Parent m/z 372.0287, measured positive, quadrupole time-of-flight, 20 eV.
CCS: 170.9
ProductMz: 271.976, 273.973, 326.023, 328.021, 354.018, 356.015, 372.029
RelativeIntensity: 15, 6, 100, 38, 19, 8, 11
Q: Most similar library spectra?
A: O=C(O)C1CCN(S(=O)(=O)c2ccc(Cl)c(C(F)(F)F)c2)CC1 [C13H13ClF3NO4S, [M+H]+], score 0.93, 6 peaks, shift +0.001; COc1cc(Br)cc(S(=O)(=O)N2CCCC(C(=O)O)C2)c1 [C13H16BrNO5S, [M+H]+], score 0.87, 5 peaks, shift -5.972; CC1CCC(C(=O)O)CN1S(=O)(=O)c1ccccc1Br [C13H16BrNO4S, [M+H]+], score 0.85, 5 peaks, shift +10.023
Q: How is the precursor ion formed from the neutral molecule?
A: [M+H]+
Q: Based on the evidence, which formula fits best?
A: C13H13ClF3NO4S
Q: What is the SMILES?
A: O=C(O)C1CCN(S(=O)(=O)c2cc(C(F)(F)F)ccc2Cl)CC1
Q: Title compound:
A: 1-[2-chloro-5-(trifluoromethyl)benzenesulfonyl]piperidine-4-carboxylic acid
